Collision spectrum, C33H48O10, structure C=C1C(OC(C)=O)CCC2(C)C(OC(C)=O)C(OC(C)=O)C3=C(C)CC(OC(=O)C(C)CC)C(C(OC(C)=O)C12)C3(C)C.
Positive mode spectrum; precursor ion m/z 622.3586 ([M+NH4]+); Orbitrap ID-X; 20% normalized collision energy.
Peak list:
  443.2431 / 8 C26H35O6+
  383.2224 / 23 C24H31O4+
  341.2117 / 15 C22H29O3+
  323.2013 / 33 C22H27O2+
  281.1906 / 76
  263.1798 / 100
  253.1955 / 9
  221.1330 / 12
  207.1175 / 8
  173.1330 / 7 C13H17+
  161.0964 / 35 C11H13O+
  133.1014 / 23 C10H13+
